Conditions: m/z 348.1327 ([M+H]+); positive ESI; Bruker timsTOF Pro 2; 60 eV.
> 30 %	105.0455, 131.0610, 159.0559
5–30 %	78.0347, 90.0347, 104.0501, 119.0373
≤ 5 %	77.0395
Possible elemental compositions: C18H16F3N3O (+2.5 ppm), C8H17F4N9S (-2.7 ppm), C13H25ClF2NO3P (+7.4 ppm); 71 CHNOPSFCl formulas within 10 ppm
Which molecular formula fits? C18H16F3N3O
Formula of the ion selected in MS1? C18H17F3N3O+
Ring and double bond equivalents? 11
Compound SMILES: Cc1nc(C(=O)N(C)Cc2cccc(C(F)(F)F)c2)c2ccccn12
